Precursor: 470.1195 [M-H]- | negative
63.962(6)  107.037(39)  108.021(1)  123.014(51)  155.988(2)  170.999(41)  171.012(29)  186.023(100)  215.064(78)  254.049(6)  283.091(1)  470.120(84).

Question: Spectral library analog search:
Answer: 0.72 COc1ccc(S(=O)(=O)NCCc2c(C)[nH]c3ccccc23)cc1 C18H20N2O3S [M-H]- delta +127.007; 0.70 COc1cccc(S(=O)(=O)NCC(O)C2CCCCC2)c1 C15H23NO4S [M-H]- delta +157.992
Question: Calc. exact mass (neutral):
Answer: 471.1286
Question: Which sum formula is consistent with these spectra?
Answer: C23H25N3O4S2
Question: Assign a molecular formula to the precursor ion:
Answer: C23H24N3O4S2-
Question: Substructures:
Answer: amide, methoxy, aniline nitrogen, sulfonamide, benzene ring
Question: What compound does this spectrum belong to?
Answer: BI-6C9
Question: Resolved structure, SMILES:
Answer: COc1ccc(S(=O)(=O)NCCCC(=O)Nc2ccc(Sc3ccc(N)cc3)cc2)cc1
Question: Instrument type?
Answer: Orbitrap ID-X
Question: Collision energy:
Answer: stepped or merged NCE 20/30/60
